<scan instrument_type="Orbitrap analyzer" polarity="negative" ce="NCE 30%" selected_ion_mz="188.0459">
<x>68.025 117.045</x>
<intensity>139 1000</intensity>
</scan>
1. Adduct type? [M-H]-
2. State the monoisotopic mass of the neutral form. 189.0538
3. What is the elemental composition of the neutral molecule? C9H7N3O2
4. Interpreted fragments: 68.025 C2H2N3-
5. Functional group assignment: carboxylic acid; benzene ring
6. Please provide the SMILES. c1cc(-n2cnnc2)ccc1C(=O)O
